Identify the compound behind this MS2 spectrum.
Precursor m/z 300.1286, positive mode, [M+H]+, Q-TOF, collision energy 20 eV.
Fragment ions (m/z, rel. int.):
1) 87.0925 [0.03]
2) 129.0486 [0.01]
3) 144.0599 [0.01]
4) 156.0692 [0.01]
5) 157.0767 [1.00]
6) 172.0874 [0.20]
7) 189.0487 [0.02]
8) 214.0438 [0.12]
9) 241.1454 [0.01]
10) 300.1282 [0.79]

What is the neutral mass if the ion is [M+H]+? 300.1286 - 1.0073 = 299.1213 Da.
With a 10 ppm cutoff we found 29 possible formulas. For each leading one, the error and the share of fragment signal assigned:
C9H16F3N5O3 +2.7 ppm, 99%
C15H17N5S +2.9 ppm, 100%
C13H19FN3O2P +4.8 ppm, 100%
C7H13F4N9 -5.6 ppm, 98%
C12H15F2N5O2 +6.5 ppm, 99%
Tie-break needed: C15H17N5S = C13H19FN3O2P on fragment coverage. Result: C15H17N5S (+2.9 ppm, RDBE 10).
Fragment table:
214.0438 C11H8N3S+, loss of C4H10N2
172.0874 C10H10N3+, loss of C5H8N2S
157.0767 C10H9N2+, loss of C5H9N3S
Best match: CC(C)c1nsc(NCc2ccccc2-c2ncc[nH]2)n1 [C15H17N5S]
